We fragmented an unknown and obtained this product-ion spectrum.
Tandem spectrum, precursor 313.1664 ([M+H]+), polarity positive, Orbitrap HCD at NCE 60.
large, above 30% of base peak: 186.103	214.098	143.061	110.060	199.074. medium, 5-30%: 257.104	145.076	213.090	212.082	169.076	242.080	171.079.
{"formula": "C17H20N4O2", "smiles": "CCC(C)NC(=O)c1cc2c(=O)n3cccc(C)c3nc2n1C"}
